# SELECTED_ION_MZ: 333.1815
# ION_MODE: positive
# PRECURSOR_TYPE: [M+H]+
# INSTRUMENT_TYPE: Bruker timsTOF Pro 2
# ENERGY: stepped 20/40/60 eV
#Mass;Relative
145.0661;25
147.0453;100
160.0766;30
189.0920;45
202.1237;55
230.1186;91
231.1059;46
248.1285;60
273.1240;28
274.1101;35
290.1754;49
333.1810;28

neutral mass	332.1736
candidate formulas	C18H24N2O4 (+1.9 ppm), C16H26F2N2OS (+2.5 ppm), C15H28N2O4S (-8.3 ppm), C14H20N8O2 (+9.9 ppm); 35 CHNOPSFCl formulas within 10 ppm
formula	C18H24N2O4
fragments	290.1754 C17H24NO3+, 274.1101 C15H16NO4+, 273.1240 C15H17N2O3+, 248.1285 C14H18NO3+, 230.1186 C14H16NO2+, 202.1237 C13H16NO+, 160.0766 C10H10NO+, 147.0453 C9H7O2+
smiles	CCCOc1ccc(C2NC(=O)NC(C)=C2C(=O)OC(C)C)cc1
name	propan-2-yl 6-methyl-2-oxo-4-(4-propoxyphenyl)-1,2,3,4-tetrahydropyrimidine-5-carboxylate
